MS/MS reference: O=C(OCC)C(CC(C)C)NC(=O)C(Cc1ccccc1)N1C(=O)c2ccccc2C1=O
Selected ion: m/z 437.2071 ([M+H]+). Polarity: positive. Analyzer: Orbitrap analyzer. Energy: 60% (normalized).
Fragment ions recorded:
232.075; 100% <C16H10NO+> / 250.086; 36% <C16H12NO2+> / 103.054; 25% <C8H7+> / 223.075; 10% / 205.064; 8% <C15H9O+> / 130.028; 8% <C8H4NO+> / 195.080; 4% / 86.096; 3% <C5H12N+> / 148.039; 2% <C8H6NO2+>
